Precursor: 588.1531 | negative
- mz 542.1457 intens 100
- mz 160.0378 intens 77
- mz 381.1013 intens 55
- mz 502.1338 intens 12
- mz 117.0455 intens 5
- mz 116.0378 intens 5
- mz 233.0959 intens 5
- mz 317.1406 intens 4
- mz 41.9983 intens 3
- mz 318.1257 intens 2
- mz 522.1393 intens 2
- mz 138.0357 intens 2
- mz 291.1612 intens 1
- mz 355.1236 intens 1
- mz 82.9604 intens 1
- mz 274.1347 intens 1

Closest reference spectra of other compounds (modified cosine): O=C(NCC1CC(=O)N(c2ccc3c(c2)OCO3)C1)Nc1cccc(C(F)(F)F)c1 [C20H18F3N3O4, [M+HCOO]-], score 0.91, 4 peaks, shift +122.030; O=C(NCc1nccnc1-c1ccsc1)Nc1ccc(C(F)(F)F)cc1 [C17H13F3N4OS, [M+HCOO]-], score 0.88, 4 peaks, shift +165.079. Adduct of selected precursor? [M+HCOO]-. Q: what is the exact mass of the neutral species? 543.1552. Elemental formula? C26H24F3N5O3S. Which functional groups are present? sulfonamide; urea; benzene ring; pyrazole; trifluoromethyl. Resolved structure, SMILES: NS(=O)(=O)c1ccc(-n2nc(CCCNC(=O)Nc3ccc(C(F)(F)F)cc3)cc2-c2ccccc2)cc1. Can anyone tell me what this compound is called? PTUPB. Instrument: Orbitrap ID-X, MSn scans merged into one pseudo-MS2. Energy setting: NCE 15/20/40/60 merged.
